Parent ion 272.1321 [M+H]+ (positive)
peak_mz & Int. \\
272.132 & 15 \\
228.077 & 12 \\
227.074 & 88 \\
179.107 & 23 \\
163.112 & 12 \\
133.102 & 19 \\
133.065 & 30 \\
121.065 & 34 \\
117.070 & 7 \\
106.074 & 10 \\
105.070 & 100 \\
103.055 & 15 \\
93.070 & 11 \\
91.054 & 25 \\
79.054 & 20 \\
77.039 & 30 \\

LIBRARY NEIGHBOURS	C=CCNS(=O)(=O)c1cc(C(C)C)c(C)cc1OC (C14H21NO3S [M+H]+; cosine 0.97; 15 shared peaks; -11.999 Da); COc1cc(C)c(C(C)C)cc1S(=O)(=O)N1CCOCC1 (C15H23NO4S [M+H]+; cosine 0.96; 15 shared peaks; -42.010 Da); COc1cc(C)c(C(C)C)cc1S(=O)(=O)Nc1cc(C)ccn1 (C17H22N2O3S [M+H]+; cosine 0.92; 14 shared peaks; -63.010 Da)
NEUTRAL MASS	271.1242
FORMULA	C13H21NO3S
GROUPS	methoxy; sulfonamide; benzene ring
SMILES	COc1cc(C)c(C(C)C)cc1S(=O)(=O)N(C)C
INSTRUMENT	Bruker timsTOF Pro 2
COLLISION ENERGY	stepped 20/40/60 eV
CCS	162.2
